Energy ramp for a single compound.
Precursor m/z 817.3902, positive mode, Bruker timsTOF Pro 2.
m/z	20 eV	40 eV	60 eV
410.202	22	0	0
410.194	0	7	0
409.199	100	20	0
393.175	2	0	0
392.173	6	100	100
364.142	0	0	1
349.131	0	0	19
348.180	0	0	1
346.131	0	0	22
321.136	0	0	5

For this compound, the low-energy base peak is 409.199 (C21H25N6O3+) and the high-energy base peak is 392.173 (C21H22N5O3+).
1. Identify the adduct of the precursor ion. [2M+H]+
2. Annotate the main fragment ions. 409.199 C21H25N6O3+; 392.173 C21H22N5O3+; 349.131 C19H17N4O3+; 346.131 C19H16N5O2+
3. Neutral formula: C21H24N6O3
4. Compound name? 6-(2-{[3-(ethylcarbamoyl)phenyl]carbamoyl}ethyl)-5,7-dimethylpyrazolo[1,5-a]pyrimidine-3-carboxamide
5. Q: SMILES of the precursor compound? CCNC(=O)c1cccc(NC(=O)CCc2c(C)nc3c(C(N)=O)cnn3c2C)c1
